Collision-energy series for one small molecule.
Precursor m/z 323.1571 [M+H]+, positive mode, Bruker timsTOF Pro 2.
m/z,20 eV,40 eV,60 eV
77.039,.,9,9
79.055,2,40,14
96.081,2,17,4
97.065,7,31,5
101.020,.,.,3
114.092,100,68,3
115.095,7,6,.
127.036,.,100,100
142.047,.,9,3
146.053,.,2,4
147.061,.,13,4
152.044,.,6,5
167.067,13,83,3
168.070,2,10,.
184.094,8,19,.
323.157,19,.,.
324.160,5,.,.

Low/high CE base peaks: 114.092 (C6H12NO+) / 127.036 (C7H5F2+).
Determine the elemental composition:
C17H20F2N2O2
Any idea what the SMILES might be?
O=C(NC1CC2CCC1O2)NC(c1cc(F)ccc1F)C1CC1
